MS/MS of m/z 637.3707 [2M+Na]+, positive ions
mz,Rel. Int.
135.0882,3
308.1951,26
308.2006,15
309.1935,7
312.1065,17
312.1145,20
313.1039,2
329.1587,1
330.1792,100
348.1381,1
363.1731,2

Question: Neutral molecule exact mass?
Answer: 307.1896
Question: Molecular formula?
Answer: C16H25N3O3
Question: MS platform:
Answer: Bruker timsTOF Pro 2
Question: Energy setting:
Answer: 20 eV
Question: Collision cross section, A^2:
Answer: 248.4
